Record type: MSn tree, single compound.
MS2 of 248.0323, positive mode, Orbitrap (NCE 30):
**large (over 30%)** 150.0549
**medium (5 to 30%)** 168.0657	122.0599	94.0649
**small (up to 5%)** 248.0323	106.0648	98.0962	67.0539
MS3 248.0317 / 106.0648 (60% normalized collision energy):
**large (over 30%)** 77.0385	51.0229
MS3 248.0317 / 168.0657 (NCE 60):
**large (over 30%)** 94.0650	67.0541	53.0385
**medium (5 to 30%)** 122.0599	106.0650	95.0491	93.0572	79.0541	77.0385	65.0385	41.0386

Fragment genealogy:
C8H11NO6P+, minus CH3O6P gives C7H8N+
C8H11NO6P+, minus HO3P gives C8H10NO3+
Question: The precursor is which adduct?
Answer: [M+H]+
Question: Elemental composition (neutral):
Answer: C8H10NO6P
Question: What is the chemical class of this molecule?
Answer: Pyridines and derivatives / Pyridine carboxaldehydes
Question: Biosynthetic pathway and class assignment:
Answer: Alkaloids; Nicotinic acid alkaloids
Question: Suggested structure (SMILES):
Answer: Cc1ncc(COP(=O)(O)O)c(C=O)c1O
Question: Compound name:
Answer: pyridoxal phosphate
